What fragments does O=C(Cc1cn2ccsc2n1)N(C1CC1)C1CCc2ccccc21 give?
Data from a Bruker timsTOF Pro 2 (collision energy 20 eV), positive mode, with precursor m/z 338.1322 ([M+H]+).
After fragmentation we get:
338.1322 [3] / 224.0669 [7] / 222.0705 [100] / 204.0590 [5] / 165.0124 [23] /
137.0176 [7] / 117.0704 [18]
